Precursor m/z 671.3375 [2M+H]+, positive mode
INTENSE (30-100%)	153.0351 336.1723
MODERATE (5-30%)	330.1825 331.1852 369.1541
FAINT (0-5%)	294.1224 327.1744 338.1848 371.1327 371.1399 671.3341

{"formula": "C17H22FN3O3", "smiles": "COc1ccc(F)cc1C(=O)N1CCC2C(C1)NC(=O)N2C(C)C", "instrument": "Bruker timsTOF Pro 2", "collision_energy": "stepped 20/40/60 eV", "ccs": "247.6"}
